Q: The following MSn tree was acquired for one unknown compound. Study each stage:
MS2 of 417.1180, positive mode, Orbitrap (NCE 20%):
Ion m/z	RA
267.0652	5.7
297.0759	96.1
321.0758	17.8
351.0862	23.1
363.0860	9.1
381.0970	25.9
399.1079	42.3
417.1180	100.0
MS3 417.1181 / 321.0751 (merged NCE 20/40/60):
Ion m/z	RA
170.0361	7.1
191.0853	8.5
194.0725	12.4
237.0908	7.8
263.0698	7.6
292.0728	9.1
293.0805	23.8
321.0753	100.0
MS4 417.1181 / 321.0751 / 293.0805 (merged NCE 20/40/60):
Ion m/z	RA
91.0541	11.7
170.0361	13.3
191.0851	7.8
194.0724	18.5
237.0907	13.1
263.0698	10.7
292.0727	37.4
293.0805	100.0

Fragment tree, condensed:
C21H21O9+, minus C2H8O4 gives C19H13O5+, minus CO gives C18H13O4+
adduct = [M+H]+
formula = C21H20O9
np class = Shikimates and Phenylpropanoids / Isoflavonoids
smiles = O=c1c(-c2ccc(O)cc2)coc2c(C3OC(CO)C(O)C(O)C3O)c(O)ccc12
name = Puerarin
main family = Fabaceae
